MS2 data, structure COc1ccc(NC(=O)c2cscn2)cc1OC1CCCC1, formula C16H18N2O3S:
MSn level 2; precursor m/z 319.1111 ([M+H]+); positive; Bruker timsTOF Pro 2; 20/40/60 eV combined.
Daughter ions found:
83.991 / 15 = C3H2NS+
111.986 / 100 = C4H2NOS+
124.040 / 3
218.015 / 3 = C10H6N2O2S+
233.038 / 25 = C11H9N2O2S+
251.049 / 56 = C11H11N2O3S+
253.047 / 4
CCS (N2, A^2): 179.8
